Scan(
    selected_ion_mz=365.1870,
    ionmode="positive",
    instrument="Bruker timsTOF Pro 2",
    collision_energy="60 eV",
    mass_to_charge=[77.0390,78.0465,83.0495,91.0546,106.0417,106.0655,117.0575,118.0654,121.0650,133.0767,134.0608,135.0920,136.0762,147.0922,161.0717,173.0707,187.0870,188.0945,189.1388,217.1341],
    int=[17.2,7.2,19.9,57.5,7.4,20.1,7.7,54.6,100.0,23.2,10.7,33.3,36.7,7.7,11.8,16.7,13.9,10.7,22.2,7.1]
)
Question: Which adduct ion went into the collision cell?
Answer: [M+H]+
Question: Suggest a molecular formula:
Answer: C22H24N2O3
Question: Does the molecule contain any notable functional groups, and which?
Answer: amide; methoxy; benzene ring
Question: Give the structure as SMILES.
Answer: O=C(Nc1ccc2c(c1)N(C(=O)Cc1cccc(OC)c1)CC2)C1(C)CC1
